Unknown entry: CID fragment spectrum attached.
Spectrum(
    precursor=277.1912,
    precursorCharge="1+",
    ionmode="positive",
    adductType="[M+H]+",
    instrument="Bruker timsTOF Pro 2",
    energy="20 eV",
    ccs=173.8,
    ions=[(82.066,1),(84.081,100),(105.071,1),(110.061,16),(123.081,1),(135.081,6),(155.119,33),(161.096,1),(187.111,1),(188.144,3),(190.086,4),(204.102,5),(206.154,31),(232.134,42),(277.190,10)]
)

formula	C16H24N2O2
groups	urea; benzene ring; piperidine
smiles	CCNC(=O)N1CCC(Oc2cc(C)ccc2C)CC1
name	4-(2,5-dimethylphenoxy)-N-ethylpiperidine-1-carboxamide
